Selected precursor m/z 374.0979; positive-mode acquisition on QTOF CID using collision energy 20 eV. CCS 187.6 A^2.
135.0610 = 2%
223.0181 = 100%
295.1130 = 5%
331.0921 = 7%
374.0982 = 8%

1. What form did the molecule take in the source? [M+H]+
2. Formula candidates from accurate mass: C16H21FNO4PS (-1.8 ppm), C18H16FN3O3S (+2.6 ppm), C11H21Cl2N5O5 (-3.6 ppm); 125 CHNOPSFCl formulas within 10 ppm
3. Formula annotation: C18H16FN3O3S
4. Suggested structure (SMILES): CS(=O)(=O)c1nc(C(=O)NC2(c3ccccc3F)CC2)c2ccccn12
